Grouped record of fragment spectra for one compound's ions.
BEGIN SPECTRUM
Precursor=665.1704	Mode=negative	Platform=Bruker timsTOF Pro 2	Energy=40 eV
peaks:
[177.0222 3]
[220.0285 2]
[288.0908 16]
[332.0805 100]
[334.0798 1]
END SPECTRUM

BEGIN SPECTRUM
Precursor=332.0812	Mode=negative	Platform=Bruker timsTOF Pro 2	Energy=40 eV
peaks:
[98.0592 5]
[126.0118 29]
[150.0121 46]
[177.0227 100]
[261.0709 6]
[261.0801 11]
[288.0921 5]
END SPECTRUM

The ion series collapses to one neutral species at 333.0888 from 665.1704 as [2M-H]-, 333.0885 from 332.0812 as [M-H]-.
{"formula": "C16H16ClN3O3", "fragments": "from the [M-H]- precursor, 288.0921 C15H15ClN3O-; 177.0227 C9H6ClN2-; 98.0592 C5H8NO-", "smiles": "c1(-n2cc(C(=O)N3CCC(C)(C(=O)O)C3)cn2)ccc(Cl)cc1"}
